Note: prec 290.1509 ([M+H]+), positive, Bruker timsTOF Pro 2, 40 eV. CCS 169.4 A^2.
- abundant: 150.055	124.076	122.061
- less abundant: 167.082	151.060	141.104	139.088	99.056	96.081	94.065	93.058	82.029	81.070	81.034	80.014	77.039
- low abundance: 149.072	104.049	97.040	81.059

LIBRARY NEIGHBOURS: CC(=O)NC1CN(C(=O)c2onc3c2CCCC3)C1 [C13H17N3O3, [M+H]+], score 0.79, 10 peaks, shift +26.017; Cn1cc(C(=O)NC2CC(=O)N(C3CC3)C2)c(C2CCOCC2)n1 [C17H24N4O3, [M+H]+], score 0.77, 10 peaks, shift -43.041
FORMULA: C15H19N3O3
FRAGMENTS: 150.055 C8H8NO2+, 139.088 C7H11N2O+, 124.076 C7H10NO+, 122.061 C7H8NO+, 96.081 C6H10N+, 94.065 C6H8N+, 81.034 C5H5O+, 80.014 C4H2NO+
RDBE: 8
SMILES: O=C1NCC2C1CCCN2C(=O)c1onc2c1CCCC2
